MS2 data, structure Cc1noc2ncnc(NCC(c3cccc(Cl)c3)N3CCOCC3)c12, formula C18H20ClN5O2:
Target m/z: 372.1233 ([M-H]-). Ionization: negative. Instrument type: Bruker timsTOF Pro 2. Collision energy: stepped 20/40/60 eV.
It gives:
strong (>30%): 149.046 [C6H5N4O-] 161.046 [C7H5N4O-] 372.122 [C18H19ClN5O2-]
medium (5-30%): 106.041 [C5H4N3-] 135.045 152.027 [C8H7ClN-]
weak (<5%): 147.031 [C6H3N4O-] 164.084
CCS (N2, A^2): 196.1
